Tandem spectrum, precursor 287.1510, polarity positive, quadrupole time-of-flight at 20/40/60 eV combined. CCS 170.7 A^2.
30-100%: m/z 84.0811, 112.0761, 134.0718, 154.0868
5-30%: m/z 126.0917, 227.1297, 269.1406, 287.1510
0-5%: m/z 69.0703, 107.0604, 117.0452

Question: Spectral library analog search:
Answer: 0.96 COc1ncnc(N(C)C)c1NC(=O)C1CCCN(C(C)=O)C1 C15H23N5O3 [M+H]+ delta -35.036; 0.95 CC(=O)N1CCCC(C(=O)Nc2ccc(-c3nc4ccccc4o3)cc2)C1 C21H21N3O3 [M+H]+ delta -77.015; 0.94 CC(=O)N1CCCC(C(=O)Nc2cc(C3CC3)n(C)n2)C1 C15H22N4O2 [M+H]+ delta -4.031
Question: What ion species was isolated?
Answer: [M+H]+
Question: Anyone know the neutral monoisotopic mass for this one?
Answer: 286.1430
Question: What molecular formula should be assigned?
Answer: C15H18N4O2
Question: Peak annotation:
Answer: 269.1406 C15H17N4O+; 227.1297 C13H15N4+; 154.0868 C8H12NO2+; 134.0718 C7H8N3+; 126.0917 C7H12NO+; 112.0761 C6H10NO+; 84.0811 C5H10N+; 69.0703 C5H9+
Question: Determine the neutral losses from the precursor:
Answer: H2O (water) to 269.1406
Question: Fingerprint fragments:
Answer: 84.0811 = tetrahydropyridinium (piperidine type)
Question: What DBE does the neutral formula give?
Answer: 9
Question: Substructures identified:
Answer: amide; benzene ring; piperidine; pyrazole
Question: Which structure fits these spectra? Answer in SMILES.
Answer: CC(=O)N1CCCC(C(=O)Nc2ccc3c[nH]nc3c2)C1
